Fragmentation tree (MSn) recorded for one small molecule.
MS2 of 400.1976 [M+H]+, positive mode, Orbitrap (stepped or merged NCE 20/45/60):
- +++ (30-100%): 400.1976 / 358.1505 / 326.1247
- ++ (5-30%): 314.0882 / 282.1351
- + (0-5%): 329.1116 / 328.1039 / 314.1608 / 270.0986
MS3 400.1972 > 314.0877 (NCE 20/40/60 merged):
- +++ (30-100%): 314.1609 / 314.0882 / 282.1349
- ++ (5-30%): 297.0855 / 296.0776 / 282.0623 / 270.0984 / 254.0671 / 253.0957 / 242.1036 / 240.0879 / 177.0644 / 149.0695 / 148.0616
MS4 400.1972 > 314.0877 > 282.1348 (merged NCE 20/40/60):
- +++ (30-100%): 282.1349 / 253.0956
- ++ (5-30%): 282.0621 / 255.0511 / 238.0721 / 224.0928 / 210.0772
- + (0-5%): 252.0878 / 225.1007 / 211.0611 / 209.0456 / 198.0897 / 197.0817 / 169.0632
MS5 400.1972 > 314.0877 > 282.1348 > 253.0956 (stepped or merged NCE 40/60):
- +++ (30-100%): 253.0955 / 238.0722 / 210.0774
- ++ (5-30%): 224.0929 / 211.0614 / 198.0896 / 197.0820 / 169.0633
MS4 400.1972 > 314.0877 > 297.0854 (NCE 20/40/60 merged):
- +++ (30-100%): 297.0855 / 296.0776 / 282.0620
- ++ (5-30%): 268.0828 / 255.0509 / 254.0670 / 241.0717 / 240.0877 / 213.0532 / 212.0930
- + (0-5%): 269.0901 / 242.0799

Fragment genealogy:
C20H26N5O4+ -(C6H14)-> C14H12N5O4+ -(HO)-> C14H11N5O3+
1. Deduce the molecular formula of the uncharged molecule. C20H25N5O4
2. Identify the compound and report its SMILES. CCC1C(=O)N(C)c2cnc(Nc3ccc(C(=O)O)cc3OC)nc2N1C(C)C
